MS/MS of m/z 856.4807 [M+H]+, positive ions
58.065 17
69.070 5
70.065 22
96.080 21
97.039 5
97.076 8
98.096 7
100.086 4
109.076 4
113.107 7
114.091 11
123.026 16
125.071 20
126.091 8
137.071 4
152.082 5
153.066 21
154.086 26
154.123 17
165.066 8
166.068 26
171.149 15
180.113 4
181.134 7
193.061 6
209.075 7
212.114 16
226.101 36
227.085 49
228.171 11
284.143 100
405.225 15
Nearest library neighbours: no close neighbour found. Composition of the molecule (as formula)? C36H65N13O9S. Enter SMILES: [N-]=[N+]=NCC(=O)NC(CCCN=C(N)N)C(=O)NCC(=O)NCCCCCC(=O)NCCCOCCOCCOCCCNC(=O)CCCCC1SCC2NC(=O)NC21. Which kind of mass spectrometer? Orbitrap ID-X. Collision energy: merged NCE 20/30/60.
